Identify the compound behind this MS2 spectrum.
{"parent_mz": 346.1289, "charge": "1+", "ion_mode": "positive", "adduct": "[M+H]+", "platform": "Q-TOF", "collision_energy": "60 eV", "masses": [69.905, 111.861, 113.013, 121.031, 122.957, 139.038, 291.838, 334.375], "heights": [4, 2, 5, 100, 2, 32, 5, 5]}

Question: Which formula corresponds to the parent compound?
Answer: C18H19NO6
Question: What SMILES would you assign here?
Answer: COc1ccc2c(c1)OCC(C(=O)NCc1cc(C(=O)O)c(C)o1)C2
